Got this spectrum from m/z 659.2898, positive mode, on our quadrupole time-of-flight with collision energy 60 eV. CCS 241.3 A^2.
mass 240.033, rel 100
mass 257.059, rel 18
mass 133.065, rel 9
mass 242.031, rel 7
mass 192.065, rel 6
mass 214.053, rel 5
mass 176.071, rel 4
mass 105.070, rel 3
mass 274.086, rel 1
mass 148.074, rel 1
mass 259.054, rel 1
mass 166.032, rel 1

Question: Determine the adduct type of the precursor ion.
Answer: [2M+H]+
Question: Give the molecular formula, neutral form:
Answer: C14H23N3O4S
Question: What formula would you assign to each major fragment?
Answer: 257.059 C10H13N2O4S+; 240.033 C10H10NO4S+; 214.053 C9H12NO3S+; 176.071 C10H10NO2+; 133.065 C9H9O+
Question: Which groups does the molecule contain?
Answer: methoxy; sulfonamide; urea; benzene ring
Question: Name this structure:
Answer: 3-tert-butyl-1-[2-(4-methoxy-3-sulfamoylphenyl)ethyl]urea
Question: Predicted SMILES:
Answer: COc1ccc(CCNC(=O)NC(C)(C)C)cc1S(N)(=O)=O
